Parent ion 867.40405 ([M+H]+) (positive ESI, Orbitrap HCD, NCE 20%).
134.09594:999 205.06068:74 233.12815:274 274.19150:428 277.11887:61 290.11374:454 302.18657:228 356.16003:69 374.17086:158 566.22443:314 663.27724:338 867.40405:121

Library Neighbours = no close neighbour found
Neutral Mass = 866.3963
Formula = C45H54N8O10
Fragments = 134.09594 C9H12N+
Rdbe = 23
Class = Depsipeptides
Smiles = c1cccc(C2NC(=O)C3CC(=O)CCN3C(=O)C(Cc3ccc(N(C)C)cc3)N(C)C(=O)C3CCCN3C(=O)C(CC)NC(=O)C(NC(=O)c3ncccc3O)C(C)OC2=O)c1
Name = Pristinamycin IA
